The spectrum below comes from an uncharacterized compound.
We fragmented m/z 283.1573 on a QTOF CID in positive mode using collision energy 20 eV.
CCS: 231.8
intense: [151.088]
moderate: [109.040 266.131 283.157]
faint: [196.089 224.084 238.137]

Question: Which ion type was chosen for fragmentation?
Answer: [M+H]+
Question: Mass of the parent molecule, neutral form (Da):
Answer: 282.1492
Question: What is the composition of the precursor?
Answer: C13H20FN4O2+
Question: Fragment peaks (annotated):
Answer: 266.131 C13H17FN3O2+
Question: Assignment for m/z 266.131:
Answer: C13H17FN3O2+
Question: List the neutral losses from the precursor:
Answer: H3N (ammonia) to 266.131
Question: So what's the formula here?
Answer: C13H19FN4O2
Question: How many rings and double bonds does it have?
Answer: 6
Question: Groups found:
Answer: amide; pyrrolidine; pyrazole
Question: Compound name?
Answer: (2S,4R)-4-fluoro-1-[5-methyl-1-(propan-2-yl)-1H-pyrazole-4-carbonyl]pyrrolidine-2-carboxamide
Question: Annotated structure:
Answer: Cc1c(C(=O)N2CC(F)CC2C(N)=O)cnn1C(C)C
